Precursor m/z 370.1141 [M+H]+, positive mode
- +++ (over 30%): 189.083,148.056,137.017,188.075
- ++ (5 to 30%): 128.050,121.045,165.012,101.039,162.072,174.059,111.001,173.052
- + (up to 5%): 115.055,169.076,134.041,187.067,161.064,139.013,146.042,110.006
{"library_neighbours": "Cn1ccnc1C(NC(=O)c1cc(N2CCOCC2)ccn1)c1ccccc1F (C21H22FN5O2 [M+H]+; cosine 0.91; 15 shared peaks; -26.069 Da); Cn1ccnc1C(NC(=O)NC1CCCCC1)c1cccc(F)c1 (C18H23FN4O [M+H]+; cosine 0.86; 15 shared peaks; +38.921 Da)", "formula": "C18H16FN5OS", "groups": "amide, benzene ring, imidazole, thiazole, aryl fluoride", "smiles": "Cn1ccnc1C(NC(=O)Cc1cn2ccsc2n1)c1ccccc1F", "instrument": "Bruker timsTOF Pro 2", "collision_energy": "60 eV", "ccs": "180.2"}
